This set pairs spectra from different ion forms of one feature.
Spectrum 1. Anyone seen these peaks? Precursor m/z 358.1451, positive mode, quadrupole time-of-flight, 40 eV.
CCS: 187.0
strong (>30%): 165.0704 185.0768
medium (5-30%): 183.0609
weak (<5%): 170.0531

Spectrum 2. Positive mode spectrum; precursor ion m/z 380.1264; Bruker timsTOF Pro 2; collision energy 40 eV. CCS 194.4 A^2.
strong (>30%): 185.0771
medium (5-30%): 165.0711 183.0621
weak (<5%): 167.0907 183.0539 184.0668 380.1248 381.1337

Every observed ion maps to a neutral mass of 357.1378 from 358.1451 as [M+H]+; 357.1372 from 380.1264 as [M+Na]+.
1. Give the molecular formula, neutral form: C20H20FNO4
2. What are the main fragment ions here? from the [M+H]+ precursor, 185.0768 C13H10F+; 183.0609 C13H8F+; 165.0704 C13H9+
3. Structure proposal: CC1CC(C(=O)NC(c2ccccc2)c2ccc(F)cc2)OC1C(=O)O
4. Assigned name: rac-(2R,3R,5R)-5-{[(4-fluorophenyl)(phenyl)methyl]carbamoyl}-3-methyloxolane-2-carboxylic acid
